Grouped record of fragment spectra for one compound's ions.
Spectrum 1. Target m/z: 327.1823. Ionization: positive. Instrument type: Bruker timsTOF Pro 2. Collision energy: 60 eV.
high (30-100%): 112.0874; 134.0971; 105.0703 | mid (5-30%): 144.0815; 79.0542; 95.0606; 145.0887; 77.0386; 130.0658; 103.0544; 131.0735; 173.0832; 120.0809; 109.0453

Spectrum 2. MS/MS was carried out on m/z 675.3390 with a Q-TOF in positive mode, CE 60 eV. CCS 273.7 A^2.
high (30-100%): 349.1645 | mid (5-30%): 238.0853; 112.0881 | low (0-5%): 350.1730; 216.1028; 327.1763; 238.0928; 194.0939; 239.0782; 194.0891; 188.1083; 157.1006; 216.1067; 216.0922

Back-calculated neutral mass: 326.1750 from 327.1823 as [M+H]+; 326.1749 from 675.3390 as [2M+Na]+.
Question: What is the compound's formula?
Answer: C18H22N4O2
Question: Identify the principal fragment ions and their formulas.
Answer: from the [M+H]+ precursor, 144.0815 C10H10N+; 134.0971 C9H12N+; 112.0874 C5H10N3+; 105.0703 C8H9+; 95.0606 C5H7N2+
Question: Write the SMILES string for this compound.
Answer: Cc1cccc(N2CC(C(=O)Nc3[nH]nc(C)c3C)CC2=O)c1C
Question: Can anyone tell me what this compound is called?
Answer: N-(3,4-dimethyl-1H-pyrazol-5-yl)-1-(2,3-dimethylphenyl)-5-oxopyrrolidine-3-carboxamide
